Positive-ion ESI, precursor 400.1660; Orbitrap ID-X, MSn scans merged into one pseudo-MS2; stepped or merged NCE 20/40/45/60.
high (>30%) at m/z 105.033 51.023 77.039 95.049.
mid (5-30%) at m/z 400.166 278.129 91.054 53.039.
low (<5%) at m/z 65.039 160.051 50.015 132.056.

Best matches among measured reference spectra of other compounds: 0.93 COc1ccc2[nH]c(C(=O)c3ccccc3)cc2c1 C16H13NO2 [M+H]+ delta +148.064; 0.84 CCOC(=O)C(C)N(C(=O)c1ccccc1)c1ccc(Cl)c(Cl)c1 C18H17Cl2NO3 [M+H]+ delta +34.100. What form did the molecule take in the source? [M+H]+. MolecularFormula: C24H21N3O3. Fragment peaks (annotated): 278.129 C17H16N3O+; 105.033 C7H5O+; 77.039 C6H5+. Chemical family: Organoheterocyclic compounds / Benzimidazoles. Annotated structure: c1ccccc1CCCn1c(NC(=O)c2ccccc2)nc2cc(C(=O)O)ccc21.
